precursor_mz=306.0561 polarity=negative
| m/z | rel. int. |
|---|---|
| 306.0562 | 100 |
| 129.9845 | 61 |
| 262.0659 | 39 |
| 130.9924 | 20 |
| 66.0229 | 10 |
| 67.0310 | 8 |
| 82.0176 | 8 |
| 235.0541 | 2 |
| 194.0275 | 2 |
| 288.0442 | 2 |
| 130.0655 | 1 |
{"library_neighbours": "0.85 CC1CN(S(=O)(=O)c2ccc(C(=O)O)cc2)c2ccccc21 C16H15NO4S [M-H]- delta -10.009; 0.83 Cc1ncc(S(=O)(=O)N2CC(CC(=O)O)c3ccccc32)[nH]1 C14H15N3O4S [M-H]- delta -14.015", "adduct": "[M-H]-", "formula": "C13H13N3O4S", "neutral_losses": "CO2 (carbon dioxide) to 262.0659", "smiles": "O=C(O)CC1CN(S(=O)(=O)c2cn[nH]c2)c2ccccc21", "instrument": "Bruker timsTOF Pro 2", "collision_energy": "stepped 20/40/60 eV", "ccs": "156.9"}
